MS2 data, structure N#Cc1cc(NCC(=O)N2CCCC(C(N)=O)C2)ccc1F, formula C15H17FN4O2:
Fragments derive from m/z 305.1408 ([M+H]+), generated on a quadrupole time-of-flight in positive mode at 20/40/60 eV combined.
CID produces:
# dominant [above 30% of base peak]
84.081 [C5H10N+]; 112.076 [C6H10NO+]; 129.103 [C6H13N2O+]; 149.051 [C8H6FN2+]; 152.071 [C8H10NO2+]
# intermediate [5-30%]
94.066 [C6H8N+]; 100.076 [C5H10NO+]; 102.034 [C7H4N+]; 121.033 [C7H4FN+]; 122.040 [C7H5FN+]; 288.114 [C15H15FN3O2+]; 305.141 [C15H18FN4O2+]
